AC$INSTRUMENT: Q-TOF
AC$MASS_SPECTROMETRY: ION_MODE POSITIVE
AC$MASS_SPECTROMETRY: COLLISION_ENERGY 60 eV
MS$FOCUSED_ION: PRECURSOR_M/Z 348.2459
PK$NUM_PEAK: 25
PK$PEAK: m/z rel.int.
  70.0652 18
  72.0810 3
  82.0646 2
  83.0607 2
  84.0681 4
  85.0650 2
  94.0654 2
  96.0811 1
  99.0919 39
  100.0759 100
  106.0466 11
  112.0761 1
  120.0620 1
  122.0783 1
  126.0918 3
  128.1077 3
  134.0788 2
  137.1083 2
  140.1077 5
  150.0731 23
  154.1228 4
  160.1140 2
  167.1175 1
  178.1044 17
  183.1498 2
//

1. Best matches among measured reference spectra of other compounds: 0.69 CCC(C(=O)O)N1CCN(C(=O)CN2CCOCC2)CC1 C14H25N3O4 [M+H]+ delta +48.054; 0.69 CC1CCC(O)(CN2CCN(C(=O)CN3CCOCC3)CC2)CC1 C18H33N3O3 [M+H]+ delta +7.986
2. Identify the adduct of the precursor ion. [M+H]+
3. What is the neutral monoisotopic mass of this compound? 347.2384
4. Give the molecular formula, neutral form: C17H31F2N3O2
5. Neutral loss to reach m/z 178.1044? C9H18N2O
6. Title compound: 1-{4-[4,4-difluoro-3-(morpholin-4-yl)butyl]piperazin-1-yl}-3-methylbutan-1-one
7. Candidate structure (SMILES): CC(C)CC(=O)N1CCN(CCC(C(F)F)N2CCOCC2)CC1
